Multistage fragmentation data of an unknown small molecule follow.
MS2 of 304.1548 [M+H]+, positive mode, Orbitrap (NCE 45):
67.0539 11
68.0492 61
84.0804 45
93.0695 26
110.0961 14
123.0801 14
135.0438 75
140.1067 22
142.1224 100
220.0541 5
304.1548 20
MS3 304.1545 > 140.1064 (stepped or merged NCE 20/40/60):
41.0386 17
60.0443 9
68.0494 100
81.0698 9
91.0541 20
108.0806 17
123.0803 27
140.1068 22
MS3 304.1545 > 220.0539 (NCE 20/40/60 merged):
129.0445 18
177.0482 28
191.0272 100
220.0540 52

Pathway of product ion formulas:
C17H22NO4+ -(C9H8O3)-> C8H14NO+
1. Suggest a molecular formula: C17H21NO4
2. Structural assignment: COC1CC2CCC(C1)N2C(=O)Cc1ccc2c(c1)OCO2
